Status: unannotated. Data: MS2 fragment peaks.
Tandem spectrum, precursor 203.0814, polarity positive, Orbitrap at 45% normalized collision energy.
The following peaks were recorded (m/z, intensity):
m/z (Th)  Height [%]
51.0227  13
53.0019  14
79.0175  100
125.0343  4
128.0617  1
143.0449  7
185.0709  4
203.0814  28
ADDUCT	[M+H]+
NEUTRAL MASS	202.0742
PRECURSOR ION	C11H11N2O2+
FRAGMENTS	185.0709 C11H9N2O+; 125.0343 C5H5N2O2+
NEUTRAL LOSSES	H2O (water) to 185.0709, C6H6 (benzene) to 125.0343
FORMULA	C11H10N2O2
RDBE	8
GROUPS	carboxylic acid; benzene ring; pyrazole
SMILES	O=C(O)c1cc(Cc2ccccc2)[nH]n1
